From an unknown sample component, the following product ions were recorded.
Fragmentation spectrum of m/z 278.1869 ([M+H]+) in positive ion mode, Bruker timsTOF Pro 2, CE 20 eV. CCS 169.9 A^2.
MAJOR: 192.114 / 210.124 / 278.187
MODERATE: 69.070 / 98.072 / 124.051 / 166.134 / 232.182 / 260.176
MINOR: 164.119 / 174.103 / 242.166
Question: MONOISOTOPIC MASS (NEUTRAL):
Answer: 277.1790
Question: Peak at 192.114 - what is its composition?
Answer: C10H14N3O+
Question: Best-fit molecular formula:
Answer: C15H23N3O2
Question: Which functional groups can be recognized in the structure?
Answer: amide, alcohol, pyrazole
Question: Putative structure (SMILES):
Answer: Cc1cc(NC(=O)C2(O)CCCC2)nn1C(C)C1CC1
Question: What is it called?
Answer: N-[1-(1-cyclopropylethyl)-5-methyl-1H-pyrazol-3-yl]-1-hydroxycyclopentane-1-carboxamide
